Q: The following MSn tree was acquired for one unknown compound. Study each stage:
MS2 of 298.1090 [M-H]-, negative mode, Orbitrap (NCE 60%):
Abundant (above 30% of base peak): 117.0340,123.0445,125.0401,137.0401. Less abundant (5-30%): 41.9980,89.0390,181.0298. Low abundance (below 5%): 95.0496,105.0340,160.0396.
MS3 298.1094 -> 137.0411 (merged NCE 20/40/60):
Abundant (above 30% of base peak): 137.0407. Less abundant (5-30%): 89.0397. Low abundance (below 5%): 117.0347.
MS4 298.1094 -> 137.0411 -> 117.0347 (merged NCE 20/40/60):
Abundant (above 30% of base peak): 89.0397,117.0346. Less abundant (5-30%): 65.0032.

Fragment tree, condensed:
C14H17FNO5- -(C6H11NO4)-> C8H6FO- -(FH)-> C8H5O-
Formula: C14H18FNO5
Smiles: CC(C)(C)OC(=O)NC(Cc1ccc(O)c(F)c1)C(=O)O
Name: N-Boc-3-Fluoro-L-tyrosine
